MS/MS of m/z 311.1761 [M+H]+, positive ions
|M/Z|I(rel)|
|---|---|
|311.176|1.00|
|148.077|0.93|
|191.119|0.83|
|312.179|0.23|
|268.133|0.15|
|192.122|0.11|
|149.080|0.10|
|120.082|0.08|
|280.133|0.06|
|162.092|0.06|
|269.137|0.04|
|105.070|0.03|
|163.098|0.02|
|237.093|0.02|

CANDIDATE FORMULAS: C19H22N2O2 (+2.2 ppm), C18H27ClO2 (-3.7 ppm), C14H23ClN6 (+5.0 ppm); 25 CHNOPSFCl formulas within 10 ppm
FORMULA: C19H22N2O2
SMILES: CNC(=O)c1ccc(CN2CCOCC2c2ccccc2)cc1
INSTRUMENT: Bruker timsTOF Pro 2
COLLISION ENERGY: 20 eV
CCS: 179.4
